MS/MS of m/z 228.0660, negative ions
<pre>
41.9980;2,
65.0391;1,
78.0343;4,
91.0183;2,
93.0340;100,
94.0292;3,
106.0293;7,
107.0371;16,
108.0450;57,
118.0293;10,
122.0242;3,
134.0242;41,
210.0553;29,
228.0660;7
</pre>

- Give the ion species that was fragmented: [M-H]-
- Molecular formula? C13H11NO3
- Fragment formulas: 210.0553 C13H8NO2-; 134.0242 C7H4NO2-; 118.0293 C7H4NO-; 108.0450 C6H6NO-; 107.0371 C6H5NO-; 106.0293 C6H4NO-; 93.0340 C6H5O-; 78.0343 C5H4N-
- Structural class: Anilides
- Proposed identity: osalmid
- Translate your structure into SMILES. O=C(Nc1ccc(O)cc1)c1ccccc1O
- Instrument: Orbitrap ID-X
- Energy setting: NCE 45%
